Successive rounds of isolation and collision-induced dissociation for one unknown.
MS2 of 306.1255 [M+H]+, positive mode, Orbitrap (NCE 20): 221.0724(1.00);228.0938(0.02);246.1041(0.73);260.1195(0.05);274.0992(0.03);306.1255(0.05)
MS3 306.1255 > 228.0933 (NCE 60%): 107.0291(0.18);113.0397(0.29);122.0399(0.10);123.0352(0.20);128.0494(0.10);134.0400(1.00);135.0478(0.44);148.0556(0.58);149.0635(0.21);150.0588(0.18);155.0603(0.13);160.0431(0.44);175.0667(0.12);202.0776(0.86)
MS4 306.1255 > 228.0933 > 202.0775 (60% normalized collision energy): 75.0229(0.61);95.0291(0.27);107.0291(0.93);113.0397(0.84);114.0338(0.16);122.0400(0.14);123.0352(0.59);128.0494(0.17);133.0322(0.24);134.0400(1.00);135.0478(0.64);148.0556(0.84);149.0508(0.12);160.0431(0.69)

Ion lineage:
C15H17FN3O3+ -(C2H6O3)-> C13H11FN3+ -(C2H2)-> C11H9FN3+
FORMULA: C15H16FN3O3
SMILES: COC(=O)C(C)NC(=O)c1cc(C)n(-c2cccc(F)c2)n1
NAME: methyl (2S)-2-{[1-(3-fluorophenyl)-5-methyl-1H-pyrazol-3-yl]formamido}propanoate
